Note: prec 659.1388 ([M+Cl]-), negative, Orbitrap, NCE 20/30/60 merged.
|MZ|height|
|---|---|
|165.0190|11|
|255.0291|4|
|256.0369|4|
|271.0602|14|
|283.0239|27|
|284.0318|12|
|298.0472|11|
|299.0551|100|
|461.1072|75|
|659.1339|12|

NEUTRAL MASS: 624.1690
FRAGMENTS: 299.0551 C16H11O6-, 298.0472 C16H10O6-, 271.0602 C15H11O5-
FORMULA: C28H32O16
RDBE: 13
NP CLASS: Shikimates and Phenylpropanoids; Flavonoids; Flavonols
GROUPS: phenol, alcohol, methoxy, glycoside, benzene ring
SMILES: COc1cc(O)c2c(=O)c(OC3OC(CO)C(O)C(O)C3O)c(-c3ccc(OC4OC(CO)C(O)C(O)C4O)cc3)oc2c1
NAME: Complanatuside
MAIN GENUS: Astragalus
